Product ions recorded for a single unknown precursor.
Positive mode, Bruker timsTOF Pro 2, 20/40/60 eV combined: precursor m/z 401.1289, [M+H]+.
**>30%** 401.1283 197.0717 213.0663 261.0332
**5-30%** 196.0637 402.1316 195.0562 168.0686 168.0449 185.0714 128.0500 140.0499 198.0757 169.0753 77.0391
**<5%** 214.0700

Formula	C19H20N4O4S
Smiles	CC(C)C1C(=O)NCCN1S(=O)(=O)c1cnc2onc(-c3ccccc3)c2c1
Name	4-({3-phenyl-[1,2]oxazolo[5,4-b]pyridin-5-yl}sulfonyl)-3-(propan-2-yl)piperazin-2-one
